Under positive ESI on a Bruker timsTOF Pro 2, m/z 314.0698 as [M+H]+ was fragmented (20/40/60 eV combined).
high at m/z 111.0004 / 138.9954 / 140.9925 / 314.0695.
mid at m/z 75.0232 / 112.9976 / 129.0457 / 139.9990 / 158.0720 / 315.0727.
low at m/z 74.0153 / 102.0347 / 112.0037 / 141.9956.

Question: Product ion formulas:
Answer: 158.0720 C9H8N3+, 138.9954 C7H4ClO+, 111.0004 C6H4Cl+
Question: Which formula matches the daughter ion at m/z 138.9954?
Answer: C7H4ClO+
Question: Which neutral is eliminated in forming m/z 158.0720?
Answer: C7H5ClO2
Question: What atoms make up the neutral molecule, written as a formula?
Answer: C16H12ClN3O2
Question: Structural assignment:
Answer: Nc1nc(COC(=O)c2ccccc2Cl)nc2ccccc12
Question: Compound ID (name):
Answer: (4-aminoquinazolin-2-yl)methyl 2-chlorobenzoate
